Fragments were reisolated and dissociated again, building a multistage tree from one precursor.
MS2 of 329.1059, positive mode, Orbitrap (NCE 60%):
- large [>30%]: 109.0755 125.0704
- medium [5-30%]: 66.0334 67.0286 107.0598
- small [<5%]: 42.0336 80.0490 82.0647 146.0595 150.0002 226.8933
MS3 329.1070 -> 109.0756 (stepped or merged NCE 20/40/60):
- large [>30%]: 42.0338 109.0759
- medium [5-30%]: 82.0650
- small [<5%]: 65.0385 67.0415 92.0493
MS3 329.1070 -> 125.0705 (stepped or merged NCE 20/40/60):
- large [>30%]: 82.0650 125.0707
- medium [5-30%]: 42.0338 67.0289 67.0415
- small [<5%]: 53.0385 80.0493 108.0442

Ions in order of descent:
C16H17N4O2S+ -(C10H8N2O2S)-> C6H9N2+
1. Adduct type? [M+H]+
2. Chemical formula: C16H16N4O2S
3. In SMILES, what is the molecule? CCOc1ccc2nc(NC(=O)c3nc(C)cc(C)n3)sc2c1
